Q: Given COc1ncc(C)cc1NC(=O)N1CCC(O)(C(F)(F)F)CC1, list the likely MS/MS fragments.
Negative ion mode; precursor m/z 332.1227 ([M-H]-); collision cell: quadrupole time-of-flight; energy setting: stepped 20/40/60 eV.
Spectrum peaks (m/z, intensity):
<peak mz="68.997" i="23"/> [CF3-] / <peak mz="98.062" i="12"/> [C5H8NO-] / <peak mz="122.049" i="100"/> [C6H6N2O-] / <peak mz="137.072" i="45"/> [C7H9N2O-] / <peak mz="180.077" i="9"/> [C8H10N3O2-] / <peak mz="192.077" i="10"/> [C9H10N3O2-] / <peak mz="262.120" i="80"/> [C13H16N3O3-] / <peak mz="332.123" i="12"/> [C14H17F3N3O3-]
Collision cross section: 175.5
